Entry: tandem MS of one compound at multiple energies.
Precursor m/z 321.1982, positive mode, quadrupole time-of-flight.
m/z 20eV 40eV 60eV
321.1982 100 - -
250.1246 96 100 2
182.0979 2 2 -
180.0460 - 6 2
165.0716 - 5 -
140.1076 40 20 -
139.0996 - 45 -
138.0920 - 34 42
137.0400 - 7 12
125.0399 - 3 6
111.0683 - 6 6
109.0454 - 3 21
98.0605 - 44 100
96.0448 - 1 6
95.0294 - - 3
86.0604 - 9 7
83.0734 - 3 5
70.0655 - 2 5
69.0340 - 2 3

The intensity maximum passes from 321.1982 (C18H26FN2O2+) at low energy to 98.0605 (C5H8NO+) at high energy.
What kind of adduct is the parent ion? [M+H]+
Assigned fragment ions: 250.1246 C14H17FNO2+, 140.1076 C8H14NO+, 139.0996 C8H13NO+, 137.0400 C8H6FO+, 109.0454 C7H6F+, 98.0605 C5H8NO+
Formula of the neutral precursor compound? C18H25FN2O2
Top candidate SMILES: CC(C)C1NCCC1C(=O)N1CCC(Oc2cccc(F)c2)C1
